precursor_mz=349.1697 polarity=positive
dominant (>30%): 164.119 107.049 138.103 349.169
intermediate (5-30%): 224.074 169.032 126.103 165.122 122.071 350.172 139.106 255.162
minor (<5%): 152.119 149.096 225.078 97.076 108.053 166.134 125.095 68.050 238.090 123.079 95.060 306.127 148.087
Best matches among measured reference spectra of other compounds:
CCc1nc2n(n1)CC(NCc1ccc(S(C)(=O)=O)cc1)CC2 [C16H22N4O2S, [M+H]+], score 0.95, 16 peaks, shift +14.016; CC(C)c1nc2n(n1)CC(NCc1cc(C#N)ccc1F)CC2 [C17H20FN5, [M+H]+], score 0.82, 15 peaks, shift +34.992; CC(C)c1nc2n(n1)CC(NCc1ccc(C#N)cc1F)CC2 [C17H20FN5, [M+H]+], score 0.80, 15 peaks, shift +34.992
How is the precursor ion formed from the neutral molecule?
[M+H]+
Neutral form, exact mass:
348.1620
Neutral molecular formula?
C17H24N4O2S
Identify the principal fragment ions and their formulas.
255.162 C15H19N4+; 224.074 C11H14NO2S+; 169.032 C8H9O2S+; 164.119 C9H14N3+; 152.119 C8H14N3+; 138.103 C7H12N3+; 126.103 C6H12N3+; 122.071 C6H8N3+
Count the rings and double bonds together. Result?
8
2D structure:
CC(C)c1nc2n(n1)CC(NCc1ccc(S(C)(=O)=O)cc1)CC2
Instrument:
Bruker timsTOF Pro 2
Which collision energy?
40 eV
Collision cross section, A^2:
175.7
